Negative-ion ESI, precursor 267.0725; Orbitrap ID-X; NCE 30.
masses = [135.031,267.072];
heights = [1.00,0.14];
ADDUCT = [M-H]-
FORMULA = C10H12N4O5
PRECURSOR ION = C10H11N4O5-
FRAGMENTS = 135.031 C5H3N4O-
NEUTRAL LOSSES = C5H8O4 (an anhydropentose) to 135.031
CLASS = Nucleosides, nucleotides, and analogues > Purine nucleosides
NP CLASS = Carbohydrates > Nucleosides
SMILES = O=c1nc[nH]c2c1ncn2C1OC(CO)C(O)C1O
NAME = inosine
REPORTED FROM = Homo sapiens, Fritillaria thunbergii, Escherichia coli, Caenorhabditis elegans, among others
